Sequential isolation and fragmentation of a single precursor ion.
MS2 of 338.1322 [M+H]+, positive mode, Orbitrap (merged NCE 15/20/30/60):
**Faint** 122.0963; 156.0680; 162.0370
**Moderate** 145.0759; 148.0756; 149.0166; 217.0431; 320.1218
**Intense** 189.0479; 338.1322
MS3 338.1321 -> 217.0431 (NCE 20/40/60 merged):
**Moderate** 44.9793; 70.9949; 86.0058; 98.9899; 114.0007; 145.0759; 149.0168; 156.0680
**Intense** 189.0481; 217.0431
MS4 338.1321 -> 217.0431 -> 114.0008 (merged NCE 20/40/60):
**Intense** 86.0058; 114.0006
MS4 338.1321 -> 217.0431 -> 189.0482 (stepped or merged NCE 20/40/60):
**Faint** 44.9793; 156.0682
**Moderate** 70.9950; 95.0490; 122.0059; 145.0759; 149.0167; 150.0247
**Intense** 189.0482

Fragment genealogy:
C19H20N3OS+ -(C8H11N)-> C11H9N2OS+ -(CO)-> C10H9N2S+
- Molecular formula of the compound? C19H19N3OS
- Assigned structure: Cc1cccc(NC(=O)Cc2csc(Nc3ccccc3)n2)c1C
